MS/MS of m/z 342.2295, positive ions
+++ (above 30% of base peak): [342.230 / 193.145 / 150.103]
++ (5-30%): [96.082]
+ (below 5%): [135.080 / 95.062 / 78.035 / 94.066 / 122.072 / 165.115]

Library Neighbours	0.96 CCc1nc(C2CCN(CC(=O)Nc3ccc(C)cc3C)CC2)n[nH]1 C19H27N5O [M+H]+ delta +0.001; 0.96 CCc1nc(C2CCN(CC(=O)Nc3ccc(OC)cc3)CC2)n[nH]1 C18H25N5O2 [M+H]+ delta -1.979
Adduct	[M+H]+
Candidate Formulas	C11H29ClFN9 (+1.1 ppm), C16H28FN5O2 (-1.4 ppm), C19H27N5O (+1.9 ppm), C15H32FNO6 (+2.5 ppm); 18 CHNOPSFCl formulas within 10 ppm
Formula	C19H27N5O
Fragments	193.145 C10H17N4+; 150.103 C8H12N3+; 96.082 C6H10N+
Smiles	CCc1nc(C2CCN(CC(=O)Nc3cccc(C)c3C)CC2)n[nH]1
Instrument	Bruker timsTOF Pro 2
Collision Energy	stepped 20/40/60 eV
Ccs	188.8
